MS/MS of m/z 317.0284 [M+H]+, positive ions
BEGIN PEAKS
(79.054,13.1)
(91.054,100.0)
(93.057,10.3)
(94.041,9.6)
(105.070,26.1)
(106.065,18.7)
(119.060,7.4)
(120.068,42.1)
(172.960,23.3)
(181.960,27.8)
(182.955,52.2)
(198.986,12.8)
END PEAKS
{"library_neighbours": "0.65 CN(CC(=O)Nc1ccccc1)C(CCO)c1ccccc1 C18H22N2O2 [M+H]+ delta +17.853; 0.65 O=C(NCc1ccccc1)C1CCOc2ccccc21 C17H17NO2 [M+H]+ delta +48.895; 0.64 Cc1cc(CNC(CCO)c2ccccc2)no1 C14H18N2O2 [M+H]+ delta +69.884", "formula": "C15H13BrN2O", "precursor_ion": "C15H14BrN2O+", "diagnostic_ions": "91.054 = benzyl/tropylium", "smiles": "O=C(Cc1ccccc1)NN=Cc1ccc(Br)cc1", "instrument": "Orbitrap ID-X", "collision_energy": "60% (normalized)"}
